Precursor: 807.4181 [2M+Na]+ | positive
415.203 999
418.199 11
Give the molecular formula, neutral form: C21H32N2O3S
Rings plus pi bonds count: 7
Which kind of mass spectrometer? Bruker timsTOF Pro 2
Which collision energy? 40 eV
CCS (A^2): 280.3
